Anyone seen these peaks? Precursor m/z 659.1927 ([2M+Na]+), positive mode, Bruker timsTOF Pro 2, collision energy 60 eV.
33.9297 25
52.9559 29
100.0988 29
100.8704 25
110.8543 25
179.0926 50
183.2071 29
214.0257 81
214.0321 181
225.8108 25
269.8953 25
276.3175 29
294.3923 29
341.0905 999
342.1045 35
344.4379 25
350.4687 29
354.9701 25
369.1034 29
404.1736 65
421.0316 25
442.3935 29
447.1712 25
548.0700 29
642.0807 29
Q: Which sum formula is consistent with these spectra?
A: C16H15FN2O4
Q: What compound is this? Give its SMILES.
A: O=C(O)CC1COCCN1C(=O)c1cc(F)cc2cccnc12
Q: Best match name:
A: 2-[4-(6-fluoroquinoline-8-carbonyl)morpholin-3-yl]acetic acid
